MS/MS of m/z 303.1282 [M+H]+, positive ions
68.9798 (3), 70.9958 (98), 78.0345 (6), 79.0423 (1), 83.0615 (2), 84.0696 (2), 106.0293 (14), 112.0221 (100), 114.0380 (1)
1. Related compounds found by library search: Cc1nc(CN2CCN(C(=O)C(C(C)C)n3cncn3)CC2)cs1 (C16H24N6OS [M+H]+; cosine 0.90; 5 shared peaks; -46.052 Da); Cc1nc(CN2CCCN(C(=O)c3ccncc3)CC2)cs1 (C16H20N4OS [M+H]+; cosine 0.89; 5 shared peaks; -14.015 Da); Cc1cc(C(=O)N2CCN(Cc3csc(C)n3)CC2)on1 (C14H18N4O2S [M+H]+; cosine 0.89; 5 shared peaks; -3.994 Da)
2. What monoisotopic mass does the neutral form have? 302.1201
3. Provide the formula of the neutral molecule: C15H18N4OS
4. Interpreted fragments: 112.0221 C5H6NS+, 106.0293 C6H4NO+, 78.0345 C5H4N+
5. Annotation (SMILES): Cc1nc(CN2CCN(C(=O)c3ccncc3)CC2)cs1
6. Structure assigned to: 1-[(2-methyl-1,3-thiazol-4-yl)methyl]-4-(pyridine-4-carbonyl)piperazine
7. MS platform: Bruker timsTOF Pro 2
8. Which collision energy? 60 eV
9. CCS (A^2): 174.6
